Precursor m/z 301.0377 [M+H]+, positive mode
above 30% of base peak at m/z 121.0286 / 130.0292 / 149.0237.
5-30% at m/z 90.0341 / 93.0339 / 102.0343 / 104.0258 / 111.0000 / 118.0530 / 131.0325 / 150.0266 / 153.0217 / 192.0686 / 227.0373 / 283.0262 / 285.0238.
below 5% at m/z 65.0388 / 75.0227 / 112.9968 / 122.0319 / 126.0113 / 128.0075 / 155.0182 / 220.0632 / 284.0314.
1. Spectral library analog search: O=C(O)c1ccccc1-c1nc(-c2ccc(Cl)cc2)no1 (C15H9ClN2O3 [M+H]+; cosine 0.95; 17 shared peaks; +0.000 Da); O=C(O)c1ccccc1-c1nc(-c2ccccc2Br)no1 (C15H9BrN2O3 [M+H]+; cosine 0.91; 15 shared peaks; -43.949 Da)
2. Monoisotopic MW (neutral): 300.0302
3. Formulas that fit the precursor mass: C12H12O7S (+0.2 ppm), C15H9ClN2O3 (+0.8 ppm), C9H12F3N2O2PS (-1.7 ppm), C13H5F5N2O (-5.9 ppm), C10H9FN4O4S (-8.1 ppm); 70 CHNOPSFCl formulas within 10 ppm
4. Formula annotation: C15H9ClN2O3
5. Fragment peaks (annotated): 130.0292 C8H4NO+; 121.0286 C7H5O2+; 93.0339 C6H5O+
6. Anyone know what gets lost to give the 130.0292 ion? C7H6ClNO2
7. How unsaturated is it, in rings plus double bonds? 12
8. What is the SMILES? O=C(O)c1ccccc1-c1nc(-c2ccccc2Cl)no1
9. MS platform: Bruker timsTOF Pro 2
10. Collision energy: 40 eV
11. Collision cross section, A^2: 158.8
